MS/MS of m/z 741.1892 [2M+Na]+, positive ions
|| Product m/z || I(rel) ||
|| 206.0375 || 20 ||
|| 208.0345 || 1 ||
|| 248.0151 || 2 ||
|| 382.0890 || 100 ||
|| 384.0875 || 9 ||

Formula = C19H18FNO3S
Precursor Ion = C38H36F2N2NaO6S2+
Smiles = Cc1ccccc1OCCS(=O)Cc1coc(-c2ccc(F)cc2)n1
Instrument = Bruker timsTOF Pro 2
Collision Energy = stepped 20/40/60 eV
Ccs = 254.4
